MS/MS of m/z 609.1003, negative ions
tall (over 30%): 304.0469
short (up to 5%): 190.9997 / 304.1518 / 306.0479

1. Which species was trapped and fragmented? [2M-H]-
2. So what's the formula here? C12H13F2NO4S
3. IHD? 6
4. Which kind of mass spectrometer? Bruker timsTOF Pro 2
5. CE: 20 eV
6. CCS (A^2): 219.8
